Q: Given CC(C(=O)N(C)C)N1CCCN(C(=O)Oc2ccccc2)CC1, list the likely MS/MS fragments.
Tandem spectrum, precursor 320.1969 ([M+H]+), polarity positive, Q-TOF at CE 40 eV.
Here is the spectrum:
<pre>
	m/z:77.039, height:0.057
	m/z:84.081, height:0.050
	m/z:107.050, height:0.083
	m/z:111.092, height:0.045
	m/z:121.065, height:0.020
	m/z:125.071, height:0.047
	m/z:125.108, height:0.066
	m/z:153.103, height:0.069
	m/z:178.087, height:0.026
	m/z:190.087, height:1.000
	m/z:192.099, height:0.037
	m/z:204.102, height:0.040
	m/z:247.145, height:0.403
</pre>
